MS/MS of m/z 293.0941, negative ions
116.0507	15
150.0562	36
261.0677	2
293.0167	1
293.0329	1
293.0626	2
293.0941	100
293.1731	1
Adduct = [M-H]-
Neutral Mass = 294.1004
Formula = C17H14N2O3
Fragments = 150.0562 C8H8NO2-, 116.0507 C8H6N-
Smiles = COC(=O)c1ccccc1NC(=O)c1c[nH]c2ccccc12
Name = Cephalandole B
Instrument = Orbitrap ID-X
Collision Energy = 20% (normalized)
